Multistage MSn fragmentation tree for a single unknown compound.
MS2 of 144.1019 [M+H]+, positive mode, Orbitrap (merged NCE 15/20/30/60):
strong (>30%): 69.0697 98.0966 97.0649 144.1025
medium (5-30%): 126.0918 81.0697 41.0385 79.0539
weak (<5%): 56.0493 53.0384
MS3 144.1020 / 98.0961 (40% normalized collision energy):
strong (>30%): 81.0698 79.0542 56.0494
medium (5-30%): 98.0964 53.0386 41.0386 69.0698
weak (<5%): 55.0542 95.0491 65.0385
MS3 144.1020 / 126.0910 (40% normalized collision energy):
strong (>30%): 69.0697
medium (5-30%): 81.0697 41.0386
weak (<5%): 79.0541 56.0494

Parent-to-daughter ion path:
C7H14NO2+, minus CH2O2 gives C6H12N+
C7H14NO2+, minus H2O gives C7H12NO+
Formula: C7H13NO2
Smiles: NCC1(C(=O)O)CCCC1
